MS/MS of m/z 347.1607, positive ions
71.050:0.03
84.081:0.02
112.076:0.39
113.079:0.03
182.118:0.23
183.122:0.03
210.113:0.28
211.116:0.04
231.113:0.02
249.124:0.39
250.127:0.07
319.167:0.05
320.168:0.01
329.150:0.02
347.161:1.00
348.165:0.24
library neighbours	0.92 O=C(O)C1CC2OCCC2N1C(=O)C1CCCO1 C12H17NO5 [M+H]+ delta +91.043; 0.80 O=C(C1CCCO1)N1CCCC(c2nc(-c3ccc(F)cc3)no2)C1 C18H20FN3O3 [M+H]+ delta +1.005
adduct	[M+H]+
candidate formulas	C18H28ClFOS (+0.2 ppm), C18H22N2O5 (+1.6 ppm), C14H18N8O3 (+9.4 ppm); 68 CHNOPSFCl formulas within 10 ppm
formula	C18H22N2O5
fragments	319.167 C17H23N2O4+, 249.124 C13H17N2O3+, 210.113 C11H16NO3+, 182.118 C10H16NO2+, 112.076 C6H10NO+
smiles	O=C(Nc1ccc2c(c1)OCO2)C1CCN(C(=O)C2CCCO2)CC1
name	N-(1,3-dioxaindan-5-yl)-1-(oxolane-2-carbonyl)piperidine-4-carboxamide
instrument	Bruker timsTOF Pro 2
collision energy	20 eV
ccs	185.3
